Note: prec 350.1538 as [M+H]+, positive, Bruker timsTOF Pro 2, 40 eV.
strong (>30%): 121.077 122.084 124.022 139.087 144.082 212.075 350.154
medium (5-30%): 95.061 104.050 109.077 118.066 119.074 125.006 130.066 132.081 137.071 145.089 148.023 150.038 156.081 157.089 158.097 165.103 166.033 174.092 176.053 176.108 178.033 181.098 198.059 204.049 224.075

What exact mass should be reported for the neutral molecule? 349.1460
Give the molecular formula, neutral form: C17H23N3O3S
What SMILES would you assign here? CCS(=O)(=O)c1ccccc1N1CCOC(Cn2cc(C)cn2)C1
